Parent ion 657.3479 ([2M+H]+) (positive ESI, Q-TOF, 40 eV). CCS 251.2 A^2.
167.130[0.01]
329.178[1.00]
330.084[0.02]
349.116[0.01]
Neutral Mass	328.1699
Formula	C18H21FN4O
Precursor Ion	C36H43F2N8O2+
Fragments	329.178 C18H22FN4O+
Smiles	CC(C)c1nnc2n1CCN(C(=O)C1CC1c1ccc(F)cc1)C2
